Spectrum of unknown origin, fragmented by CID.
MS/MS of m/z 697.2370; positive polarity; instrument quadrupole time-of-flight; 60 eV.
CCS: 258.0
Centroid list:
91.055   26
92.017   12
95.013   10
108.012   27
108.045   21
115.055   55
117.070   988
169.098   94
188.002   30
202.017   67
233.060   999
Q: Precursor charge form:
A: [2M+H]+
Q: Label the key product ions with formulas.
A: 202.017 C7H8NO4S+; 188.002 C6H6NO4S+; 117.070 C9H9+; 115.055 C9H7+
Q: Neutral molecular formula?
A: C17H20N2O4S
Q: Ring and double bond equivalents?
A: 9
Q: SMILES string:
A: CN(C(=O)c1coc(S(=O)(=O)N(C)C)c1)C1CCc2ccccc21
Q: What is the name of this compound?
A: N-(2,3-dihydro-1H-inden-1-yl)-5-(dimethylsulfamoyl)-N-methylfuran-3-carboxamide
